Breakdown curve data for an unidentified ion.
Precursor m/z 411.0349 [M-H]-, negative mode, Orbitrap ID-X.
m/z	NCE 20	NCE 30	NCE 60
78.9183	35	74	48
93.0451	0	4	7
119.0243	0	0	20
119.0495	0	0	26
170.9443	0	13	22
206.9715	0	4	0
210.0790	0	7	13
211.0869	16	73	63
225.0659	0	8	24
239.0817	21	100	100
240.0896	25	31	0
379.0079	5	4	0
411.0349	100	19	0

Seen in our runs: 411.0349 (C20H16BrN2O3-) tops the low-energy scan, 239.0817 (C14H11N2O2-) tops the high-energy scan.
Question: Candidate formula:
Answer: C20H17BrN2O3
Question: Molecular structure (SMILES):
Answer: COc1ccc(C(=O)Nc2cccnc2)cc1COc1ccccc1Br
